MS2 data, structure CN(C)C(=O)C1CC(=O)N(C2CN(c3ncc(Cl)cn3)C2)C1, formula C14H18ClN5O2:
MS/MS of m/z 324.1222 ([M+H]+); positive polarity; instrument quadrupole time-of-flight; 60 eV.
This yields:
72.044 7
85.980 13
94.065 4
99.996 4
107.048 10
112.076 4
112.991 61
115.006 23
122.061 5
129.009 4
132.057 6
133.064 9
140.002 4
140.071 9
141.022 9
142.017 76
156.033 4
167.026 8
168.033 100
180.033 13
